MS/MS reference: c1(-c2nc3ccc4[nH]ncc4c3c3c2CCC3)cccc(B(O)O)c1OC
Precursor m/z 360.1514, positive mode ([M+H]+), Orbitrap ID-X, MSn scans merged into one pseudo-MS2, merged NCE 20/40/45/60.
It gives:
strong (>30%): 360.1521 326.1101 300.1137
medium (5-30%): 344.1206 342.1415 301.1217 254.0968 253.0889
